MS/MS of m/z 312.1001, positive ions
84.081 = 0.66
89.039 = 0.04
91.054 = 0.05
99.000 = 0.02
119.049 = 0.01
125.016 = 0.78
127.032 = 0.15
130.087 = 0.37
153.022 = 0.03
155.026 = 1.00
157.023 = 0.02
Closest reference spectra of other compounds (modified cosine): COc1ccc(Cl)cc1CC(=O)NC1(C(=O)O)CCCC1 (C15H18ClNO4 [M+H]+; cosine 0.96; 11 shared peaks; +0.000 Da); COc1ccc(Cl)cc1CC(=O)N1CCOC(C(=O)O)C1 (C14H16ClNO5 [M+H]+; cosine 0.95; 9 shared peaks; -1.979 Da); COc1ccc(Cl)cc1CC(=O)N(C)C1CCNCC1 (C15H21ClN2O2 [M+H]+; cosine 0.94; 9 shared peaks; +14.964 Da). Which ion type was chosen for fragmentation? [M+H]+. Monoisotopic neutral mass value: 311.0924. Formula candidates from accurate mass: C8H18ClN7O2S (-1.0 ppm), C15H18ClNO4 (+1.2 ppm), C8H15ClFN7O3 (+6.2 ppm); 51 CHNOPSFCl formulas within 10 ppm. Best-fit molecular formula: C15H18ClNO4. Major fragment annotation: 155.026 C8H8ClO+, 130.087 C6H12NO2+, 127.032 C7H8Cl+, 125.016 C7H6Cl+, 91.054 C7H7+, 89.039 C7H5+, 84.081 C5H10N+. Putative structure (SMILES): COc1ccc(Cl)cc1CC(=O)N1CCCCC1C(=O)O. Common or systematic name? 1-[2-(5-chloro-2-methoxyphenyl)acetyl]piperidine-2-carboxylic acid. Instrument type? Bruker timsTOF Pro 2. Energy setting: 40 eV. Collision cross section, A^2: 169.5.
